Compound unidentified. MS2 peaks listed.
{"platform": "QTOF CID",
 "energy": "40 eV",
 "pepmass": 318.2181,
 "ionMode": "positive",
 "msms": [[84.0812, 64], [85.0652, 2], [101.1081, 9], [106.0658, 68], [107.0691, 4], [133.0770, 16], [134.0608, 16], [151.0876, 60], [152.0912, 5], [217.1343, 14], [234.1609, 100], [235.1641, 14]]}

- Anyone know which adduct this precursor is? [M+H]+
- Annotated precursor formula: C18H28N3O2+
- Main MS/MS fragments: 234.1609 C13H20N3O+; 106.0658 C7H8N+; 84.0812 C5H10N+
- Notable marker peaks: 84.0812 = tetrahydropyridinium (piperidine type)
- Assigned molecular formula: C18H27N3O2
- Structure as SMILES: CC(C)CC(=O)N1CCC(NC(=O)CCc2ccncc2)CC1
